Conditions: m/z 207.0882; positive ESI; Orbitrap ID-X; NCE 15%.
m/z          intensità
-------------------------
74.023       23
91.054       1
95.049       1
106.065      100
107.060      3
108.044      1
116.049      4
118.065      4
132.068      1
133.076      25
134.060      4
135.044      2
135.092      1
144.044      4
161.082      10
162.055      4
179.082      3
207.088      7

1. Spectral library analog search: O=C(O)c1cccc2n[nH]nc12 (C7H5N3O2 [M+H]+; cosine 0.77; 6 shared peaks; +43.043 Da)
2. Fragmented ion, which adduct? [M+H]+
3. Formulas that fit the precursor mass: C9H10N4O2 (+2.7 ppm), C6H11FN4O3 (-2.9 ppm), C9H18OS2 (+4.9 ppm)
4. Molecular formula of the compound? C9H10N4O2
5. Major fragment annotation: 162.055 C9H8NO2+, 161.082 C8H9N4+, 144.044 C9H6NO+, 134.060 C8H8NO+, 118.065 C8H8N+, 116.049 C8H6N+, 74.023 C2H4NO2+
6. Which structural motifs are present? carboxylic acid, primary amine, benzene ring
7. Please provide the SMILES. [N-]=[N+]=Nc1ccc(CC(N)C(=O)O)cc1
8. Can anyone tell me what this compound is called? 4-Azido-L-phenylalanine
